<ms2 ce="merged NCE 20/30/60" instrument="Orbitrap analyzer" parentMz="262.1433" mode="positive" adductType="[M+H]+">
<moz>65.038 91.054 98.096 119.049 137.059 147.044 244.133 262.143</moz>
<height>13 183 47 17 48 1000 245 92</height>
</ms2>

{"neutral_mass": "261.1365", "precursor_ion": "C15H20NO3+", "fragments": "244.133 C15H18NO2+, 147.044 C9H7O2+, 98.096 C6H12N+, 91.054 C7H7+", "neutral_losses": "H2O (water) to 244.133", "diagnostic_ions": "91.054 = benzyl/tropylium", "formula": "C15H19NO3", "rdbe": "7", "groups": "amide; alcohol; benzene ring; piperidine", "smiles": "CC1(O)CCCN(C(=O)c2ccc3c(c2)CCO3)C1"}
